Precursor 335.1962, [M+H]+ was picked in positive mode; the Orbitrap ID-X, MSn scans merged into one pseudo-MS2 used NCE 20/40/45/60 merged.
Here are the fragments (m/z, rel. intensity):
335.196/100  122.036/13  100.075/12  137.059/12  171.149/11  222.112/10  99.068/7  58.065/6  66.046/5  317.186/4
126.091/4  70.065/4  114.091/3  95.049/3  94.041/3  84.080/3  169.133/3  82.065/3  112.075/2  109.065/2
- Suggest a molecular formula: C18H26N2O4
- How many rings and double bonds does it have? 7
- Identify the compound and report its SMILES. COc1ccccc1OCC(=O)N1CCCN(C2CCOC2)CC1
